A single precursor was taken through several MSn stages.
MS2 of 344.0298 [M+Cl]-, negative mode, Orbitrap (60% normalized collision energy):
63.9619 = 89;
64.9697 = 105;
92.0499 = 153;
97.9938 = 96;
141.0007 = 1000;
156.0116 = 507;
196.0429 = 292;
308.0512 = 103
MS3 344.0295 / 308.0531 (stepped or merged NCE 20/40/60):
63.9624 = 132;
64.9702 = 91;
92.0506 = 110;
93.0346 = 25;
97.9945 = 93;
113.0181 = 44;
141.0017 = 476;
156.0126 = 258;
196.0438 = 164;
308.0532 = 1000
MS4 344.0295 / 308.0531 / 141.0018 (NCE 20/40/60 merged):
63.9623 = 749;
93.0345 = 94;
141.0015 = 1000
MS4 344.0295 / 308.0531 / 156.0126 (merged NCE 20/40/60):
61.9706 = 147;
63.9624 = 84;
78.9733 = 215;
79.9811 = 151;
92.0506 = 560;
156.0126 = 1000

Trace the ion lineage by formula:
C13H15ClN3O2S2-, minus ClH gives C13H14N3O2S2-, minus C7H9N3S gives C6H5O2S-
C13H15ClN3O2S2-, minus ClH gives C13H14N3O2S2-, minus C7H8N2S gives C6H6NO2S-
1. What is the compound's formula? C13H15N3O2S2
2. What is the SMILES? O=S(=O)(NC1CCN(c2nccs2)C1)c1ccccc1
